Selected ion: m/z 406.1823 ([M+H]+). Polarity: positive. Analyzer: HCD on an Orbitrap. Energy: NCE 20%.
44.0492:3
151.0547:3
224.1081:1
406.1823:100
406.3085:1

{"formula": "C22H25F2NO4", "class": "Organoheterocyclic compounds > Benzopyrans > 1-benzopyrans", "smiles": "OC(CNCC(O)C1CCc2cc(F)ccc2O1)C1CCc2cc(F)ccc2O1", "name": "Levonebivolol"}
